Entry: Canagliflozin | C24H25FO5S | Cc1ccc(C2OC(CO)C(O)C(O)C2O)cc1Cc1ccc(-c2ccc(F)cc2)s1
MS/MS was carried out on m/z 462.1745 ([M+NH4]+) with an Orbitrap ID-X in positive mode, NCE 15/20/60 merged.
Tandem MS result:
191.0327, 100; 249.1129, 54; 119.0853, 52; 147.0804, 45; 267.1237, 43; 117.0697, 13; 171.0808, 13; 91.0539, 13
